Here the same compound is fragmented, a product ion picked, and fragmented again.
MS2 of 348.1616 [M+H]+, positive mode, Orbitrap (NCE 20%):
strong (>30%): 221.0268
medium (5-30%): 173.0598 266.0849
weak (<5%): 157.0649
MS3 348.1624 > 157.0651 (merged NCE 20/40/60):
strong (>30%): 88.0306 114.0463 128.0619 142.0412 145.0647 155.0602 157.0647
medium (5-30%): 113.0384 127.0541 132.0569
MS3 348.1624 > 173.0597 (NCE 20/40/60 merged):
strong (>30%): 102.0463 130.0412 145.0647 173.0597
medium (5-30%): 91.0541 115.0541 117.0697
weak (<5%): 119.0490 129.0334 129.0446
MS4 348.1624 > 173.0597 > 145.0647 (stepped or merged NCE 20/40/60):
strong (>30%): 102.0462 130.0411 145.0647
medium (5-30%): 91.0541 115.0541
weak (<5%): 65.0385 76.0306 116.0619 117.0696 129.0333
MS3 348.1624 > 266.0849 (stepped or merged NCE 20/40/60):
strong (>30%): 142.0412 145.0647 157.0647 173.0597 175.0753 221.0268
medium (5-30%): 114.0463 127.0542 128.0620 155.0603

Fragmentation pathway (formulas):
C19H26NO3S+ -(C8H17NO2S)-> C11H9O+
C19H26NO3S+ -(C6H10)-> C13H16NO3S+
Q: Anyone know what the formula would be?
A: C19H25NO3S
Q: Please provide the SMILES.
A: CCN(C1CCCCC1)S(=O)(=O)c1ccc(OC)c2ccccc12
